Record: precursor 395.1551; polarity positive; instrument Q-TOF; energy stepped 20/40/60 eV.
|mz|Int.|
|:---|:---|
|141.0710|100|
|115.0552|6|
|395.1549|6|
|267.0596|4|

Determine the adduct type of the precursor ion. [M+H]+. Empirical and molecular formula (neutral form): C21H22N4O2S. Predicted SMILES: NC(=O)N1CCC(C(=O)N=c2sccn2Cc2cccc3ccccc23)CC1.
